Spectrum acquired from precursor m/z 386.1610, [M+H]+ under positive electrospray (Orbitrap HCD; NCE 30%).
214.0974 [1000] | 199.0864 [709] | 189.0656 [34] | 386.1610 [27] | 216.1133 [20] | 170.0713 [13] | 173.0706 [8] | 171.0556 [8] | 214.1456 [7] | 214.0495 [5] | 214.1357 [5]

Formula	C22H19N5O2
Groups	amide, benzene ring, pyrazole
Smiles	O=C(NCCn1nc(-c2ccccc2)ccc1=O)c1cc(-c2ccccc2)n[nH]1
